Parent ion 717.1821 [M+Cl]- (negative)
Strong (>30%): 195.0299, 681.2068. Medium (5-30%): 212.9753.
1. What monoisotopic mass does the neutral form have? 682.2109
2. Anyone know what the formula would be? C31H38O17
3. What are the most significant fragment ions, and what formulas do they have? 681.2068 C31H37O17-; 195.0299 C9H7O5-
4. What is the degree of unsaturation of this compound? 13
5. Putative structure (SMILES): C(O)C1(OC2OC(COC(=O)c3ccc(O)cc3)C(O)C(O)C2O)OC(CO)C(O)C1OC(=O)C=Cc1cc(OC)c(OC)c(OC)c1
6. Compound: Tenuifoliside A
7. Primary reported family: Polygalaceae
8. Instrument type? Orbitrap ID-X
9. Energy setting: NCE 15%
